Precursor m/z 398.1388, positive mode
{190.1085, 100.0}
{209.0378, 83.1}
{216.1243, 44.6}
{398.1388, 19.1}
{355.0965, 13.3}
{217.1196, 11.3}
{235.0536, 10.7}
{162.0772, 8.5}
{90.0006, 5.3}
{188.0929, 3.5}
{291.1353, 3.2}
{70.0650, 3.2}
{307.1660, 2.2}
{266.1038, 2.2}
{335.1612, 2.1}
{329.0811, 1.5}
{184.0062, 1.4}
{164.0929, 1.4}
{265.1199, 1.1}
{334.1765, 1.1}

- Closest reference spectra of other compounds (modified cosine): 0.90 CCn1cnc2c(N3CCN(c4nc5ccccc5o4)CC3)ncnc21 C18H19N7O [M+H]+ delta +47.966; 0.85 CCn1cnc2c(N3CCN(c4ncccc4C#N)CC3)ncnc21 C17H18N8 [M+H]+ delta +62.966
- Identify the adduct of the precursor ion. [M+H]+
- What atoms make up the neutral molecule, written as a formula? C18H19N7O2S
- Which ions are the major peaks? 216.1243 C11H14N5+, 209.0378 C9H9N2O2S+, 190.1085 C9H12N5+
- Product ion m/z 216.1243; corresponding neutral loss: C7H6N2O2S
- Functional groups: sulfonamide, benzene ring, piperazine, imidazole, pyrimidine
- Resolved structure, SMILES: CCn1cnc2c(N3CCN(C4=NS(=O)(=O)c5ccccc54)CC3)ncnc21
- MS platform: Orbitrap ID-X
- Collision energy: NCE 45
